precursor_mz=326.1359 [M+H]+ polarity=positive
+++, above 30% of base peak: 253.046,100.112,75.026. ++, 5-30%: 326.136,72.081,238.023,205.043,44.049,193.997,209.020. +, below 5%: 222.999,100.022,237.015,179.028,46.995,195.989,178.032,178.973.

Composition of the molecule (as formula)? C15H23N3OS2
Fragment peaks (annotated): 253.046 C11H13N2OS2+, 238.023 C10H10N2OS2+, 209.020 C9H9N2S2+, 205.043 C10H9N2OS+, 193.997 C8H6N2S2+, 100.112 C6H14N+, 72.081 C4H10N+, 44.049 C2H6N+
Deduced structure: CCN(CC)CCOc1nc(SC)nc2sc(C)c(C)c12
Which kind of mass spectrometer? Orbitrap ID-X, MSn scans merged into one pseudo-MS2
Collision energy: NCE 20/30/40/60 merged
